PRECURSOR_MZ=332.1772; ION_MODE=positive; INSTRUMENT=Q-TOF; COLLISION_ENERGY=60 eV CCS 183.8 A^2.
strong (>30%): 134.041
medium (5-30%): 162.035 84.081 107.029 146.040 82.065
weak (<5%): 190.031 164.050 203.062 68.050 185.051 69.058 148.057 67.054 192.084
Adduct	[M+H]+
Formula	C18H22FN3O2
Smiles	CC1CN(C(C)C)CC1NC(=O)c1cc(=O)[nH]c2cc(F)ccc12
